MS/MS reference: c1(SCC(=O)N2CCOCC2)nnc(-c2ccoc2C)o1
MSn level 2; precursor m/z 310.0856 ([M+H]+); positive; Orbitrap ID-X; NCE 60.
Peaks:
+++ [over 30%]: 88.075 [C4H10NO+] 107.036 109.028 [C6H5O2+]
++ [5 to 30%]: 56.049 [C3H6N+] 70.028 [C3H4NO+] 70.065 [C4H8N+] 86.060 [C4H8NO+] 88.021 [C3H6NS+] 100.075 [C5H10NO+] 106.028 107.049 118.032 [C4H8NOS+] 132.048 [C5H10NOS+] 149.034 [C7H5N2O2+] 151.050 [C7H7N2O2+] 160.043 [C6H10NO2S+]
